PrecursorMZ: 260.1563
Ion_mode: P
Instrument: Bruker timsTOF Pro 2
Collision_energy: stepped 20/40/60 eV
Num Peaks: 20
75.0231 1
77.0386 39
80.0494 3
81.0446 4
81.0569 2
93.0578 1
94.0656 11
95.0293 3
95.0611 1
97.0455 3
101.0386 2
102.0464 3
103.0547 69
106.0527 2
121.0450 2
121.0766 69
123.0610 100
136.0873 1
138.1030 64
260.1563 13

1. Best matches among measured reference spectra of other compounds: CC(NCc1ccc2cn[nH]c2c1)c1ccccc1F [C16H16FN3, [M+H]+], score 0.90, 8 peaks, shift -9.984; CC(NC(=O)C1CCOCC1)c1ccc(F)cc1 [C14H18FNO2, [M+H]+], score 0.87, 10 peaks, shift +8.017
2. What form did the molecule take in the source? [M+H]+
3. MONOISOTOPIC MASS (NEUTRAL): 259.1485
4. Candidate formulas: C15H18FN3 (+2.1 ppm), C14H23ClFN (-4.9 ppm), C9H20F3N3O2 (-6.7 ppm); 5 CHNOPSFCl formulas within 10 ppm
5. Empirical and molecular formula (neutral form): C15H18FN3
6. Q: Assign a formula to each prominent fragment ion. 123.0610 C8H8F+; 121.0766 C7H9N2+; 103.0547 C8H7+
7. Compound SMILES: c12cn[nH]c1CCC(NC(C)c1cccc(F)c1)C2
